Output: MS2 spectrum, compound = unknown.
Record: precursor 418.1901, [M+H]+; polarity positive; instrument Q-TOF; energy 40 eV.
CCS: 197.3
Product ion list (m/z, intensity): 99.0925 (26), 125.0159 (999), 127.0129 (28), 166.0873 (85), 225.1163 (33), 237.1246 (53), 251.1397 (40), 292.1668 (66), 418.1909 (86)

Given [M+H]+, one obtains M = 418.1901 - 1.0073 = 417.1828 Da.
Taking C22H28ClN3O3 from the 118 candidates at 10 ppm (+2.2 ppm error, RDBE 10).
So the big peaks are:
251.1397 C13H19N2O3+, loss of C9H10ClN
225.1163 C12H18ClN2+, loss of C10H11NO3
166.0873 C9H12NO2+, loss of C13H17ClN2O
125.0159 C7H6Cl+, loss of C15H23N3O3; chlorobenzyl
Confirmed: C12CCCCC1C(=O)N(CC(=O)N1CCCN(Cc3ccc(Cl)cc3)CC1)C2=O (C22H28ClN3O3).
